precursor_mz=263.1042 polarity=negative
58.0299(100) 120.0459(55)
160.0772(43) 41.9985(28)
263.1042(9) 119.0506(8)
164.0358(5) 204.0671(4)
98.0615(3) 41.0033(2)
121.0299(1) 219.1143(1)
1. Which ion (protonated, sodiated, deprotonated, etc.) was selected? [M-H]-
2. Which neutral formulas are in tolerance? C13H22ClFS (0.0 ppm), C13H16N2O4 (+1.8 ppm), C11H18F2N2OS (+2.6 ppm), C16H15F3 (-4.2 ppm); 7 CHNOPSFCl formulas within 5 ppm
3. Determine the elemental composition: C13H16N2O4
4. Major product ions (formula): 204.0671 C11H10NO3-; 164.0358 C8H6NO3-; 160.0772 C10H10NO-; 120.0459 C7H6NO-; 58.0299 C2H4NO-; 41.9985 CNO-
5. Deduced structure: CC(C)(CC(N)=O)NC(=O)c1ccc(C(=O)O)cc1
6. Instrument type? Orbitrap ID-X
7. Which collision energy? 30% (normalized)
